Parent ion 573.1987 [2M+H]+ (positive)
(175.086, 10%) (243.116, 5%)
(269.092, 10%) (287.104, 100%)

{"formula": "C15H14N2O4", "fragments": "287.104 C15H15N2O4+; 269.092 C15H13N2O3+; 175.086 C10H11N2O+", "rdbe": "10", "smiles": "O=C(O)C1(C(=O)NCc2cc(=O)[nH]c3ccccc23)CC1", "instrument": "Bruker timsTOF Pro 2", "collision_energy": "40 eV", "ccs": "230.1"}
